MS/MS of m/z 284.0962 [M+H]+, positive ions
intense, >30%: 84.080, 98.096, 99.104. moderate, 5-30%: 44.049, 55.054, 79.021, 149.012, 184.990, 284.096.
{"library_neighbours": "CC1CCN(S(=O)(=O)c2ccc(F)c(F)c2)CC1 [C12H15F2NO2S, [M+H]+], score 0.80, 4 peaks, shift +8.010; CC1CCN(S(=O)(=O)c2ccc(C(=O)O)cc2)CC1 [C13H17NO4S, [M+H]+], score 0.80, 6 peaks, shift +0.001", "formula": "C13H17NO4S", "fragments": "184.990 C7H5O4S+, 84.080 C5H10N+, 55.054 C4H7+, 44.049 C2H6N+", "smiles": "CC1CCCN(S(=O)(=O)c2ccc(C(=O)O)cc2)C1", "instrument": "Orbitrap ID-X", "collision_energy": "NCE 30"}
